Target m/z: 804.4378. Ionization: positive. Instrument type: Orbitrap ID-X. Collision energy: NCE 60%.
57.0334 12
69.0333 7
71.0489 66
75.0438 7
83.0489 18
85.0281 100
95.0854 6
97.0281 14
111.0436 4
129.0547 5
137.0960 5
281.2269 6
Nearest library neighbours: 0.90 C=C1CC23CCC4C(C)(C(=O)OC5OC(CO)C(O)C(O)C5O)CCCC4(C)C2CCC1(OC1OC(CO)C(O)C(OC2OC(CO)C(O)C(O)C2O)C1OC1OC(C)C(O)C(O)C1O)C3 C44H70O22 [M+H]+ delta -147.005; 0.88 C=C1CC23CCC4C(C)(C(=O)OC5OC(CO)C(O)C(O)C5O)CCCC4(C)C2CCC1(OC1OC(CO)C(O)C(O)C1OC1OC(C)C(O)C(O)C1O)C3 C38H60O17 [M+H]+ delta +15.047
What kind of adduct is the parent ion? [M+NH4]+
Formula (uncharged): C39H62O16
Formula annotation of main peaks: 97.0281 C5H5O2+, 85.0281 C4H5O2+, 83.0489 C5H7O+, 71.0489 C4H7O+, 57.0334 C3H5O+
Compound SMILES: C1(CO)OC(OC2CCC3(C)C(CCC4C5CC=C(C(C)=O)C5(C)CCC43)C2)C(OC2OC(CO)C(O)C(O)C2O)C(O)C1OC1OC(C)C(O)C(O)C1O
